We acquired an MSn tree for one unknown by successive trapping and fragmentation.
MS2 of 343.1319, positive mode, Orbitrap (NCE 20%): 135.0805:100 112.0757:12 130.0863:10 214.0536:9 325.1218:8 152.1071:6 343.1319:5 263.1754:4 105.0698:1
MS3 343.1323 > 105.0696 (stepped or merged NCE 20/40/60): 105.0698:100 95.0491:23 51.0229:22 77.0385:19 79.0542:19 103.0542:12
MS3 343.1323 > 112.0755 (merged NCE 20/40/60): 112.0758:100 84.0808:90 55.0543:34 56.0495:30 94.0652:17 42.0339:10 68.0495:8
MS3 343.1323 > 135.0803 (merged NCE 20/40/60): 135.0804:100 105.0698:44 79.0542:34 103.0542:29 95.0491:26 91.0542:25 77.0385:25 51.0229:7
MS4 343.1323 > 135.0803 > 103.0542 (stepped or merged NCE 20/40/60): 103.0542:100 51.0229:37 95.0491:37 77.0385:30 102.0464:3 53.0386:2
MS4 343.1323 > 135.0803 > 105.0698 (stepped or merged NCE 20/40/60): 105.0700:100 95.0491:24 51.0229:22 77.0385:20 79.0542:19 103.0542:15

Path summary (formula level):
C15H23N2O5S+ -(C7H14N2O5S)-> C8H9+
C15H23N2O5S+ -(C9H13NO4S)-> C6H10NO+
C15H23N2O5S+ -(C6H12N2O4S)-> C9H11O+ -(CH4O)-> C8H7+
C15H23N2O5S+ -(C6H12N2O4S)-> C9H11O+ -(CH2O)-> C8H9+
adduct: [M+H]+
formula: C15H22N2O5S
smiles: COc1cccc(CCNS(=O)(=O)N2CCC(C(=O)O)CC2)c1
